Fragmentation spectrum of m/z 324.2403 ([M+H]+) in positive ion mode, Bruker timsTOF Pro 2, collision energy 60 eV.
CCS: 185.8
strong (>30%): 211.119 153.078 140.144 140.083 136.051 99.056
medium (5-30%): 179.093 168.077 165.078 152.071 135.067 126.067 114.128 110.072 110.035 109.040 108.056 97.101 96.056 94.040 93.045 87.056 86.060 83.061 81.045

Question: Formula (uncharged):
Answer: C16H29N5O2
Question: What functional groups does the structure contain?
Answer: methoxy; tertiary amine; urea; piperidine; pyrazole
Question: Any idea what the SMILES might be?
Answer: COCCn1cc(NC(=O)NCCN2CC(C)CC(C)C2)cn1
